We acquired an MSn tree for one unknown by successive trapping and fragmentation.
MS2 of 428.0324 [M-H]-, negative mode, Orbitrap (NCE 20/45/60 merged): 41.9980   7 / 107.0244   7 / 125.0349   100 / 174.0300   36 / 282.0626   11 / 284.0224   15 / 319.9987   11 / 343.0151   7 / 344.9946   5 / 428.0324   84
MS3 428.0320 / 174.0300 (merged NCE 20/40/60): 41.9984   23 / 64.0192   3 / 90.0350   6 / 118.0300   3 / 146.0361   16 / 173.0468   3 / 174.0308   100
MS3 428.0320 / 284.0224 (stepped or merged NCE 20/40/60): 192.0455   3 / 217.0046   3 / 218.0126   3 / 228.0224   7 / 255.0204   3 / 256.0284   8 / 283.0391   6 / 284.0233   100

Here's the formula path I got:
C19H12Cl2N5O3-, minus C11H8Cl2N2O gives C8H4N3O2-
C19H12Cl2N5O3-, minus C5H5ClN2O gives C14H7ClN3O2-
Formula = C19H13Cl2N5O3
Smiles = Cc1cc(=O)nc(-n2nc(-c3ccco3)cc2NC(=O)c2ccc(Cl)cc2Cl)[nH]1
